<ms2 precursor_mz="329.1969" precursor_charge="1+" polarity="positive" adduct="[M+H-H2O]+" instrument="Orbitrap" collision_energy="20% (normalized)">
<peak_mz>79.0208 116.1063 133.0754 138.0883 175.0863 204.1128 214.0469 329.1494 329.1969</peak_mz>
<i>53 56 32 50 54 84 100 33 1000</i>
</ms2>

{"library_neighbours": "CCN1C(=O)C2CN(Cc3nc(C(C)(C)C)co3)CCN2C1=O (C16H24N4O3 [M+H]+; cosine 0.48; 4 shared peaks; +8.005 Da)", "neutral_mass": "346.2005", "formula": "C18H26N4O3", "rdbe": "8", "groups": "amide, pyridine, morpholine", "smiles": "CC(=O)NC1(C(=O)Nc2ccc(N3CCOCC3)cn2)CCCCC1"}
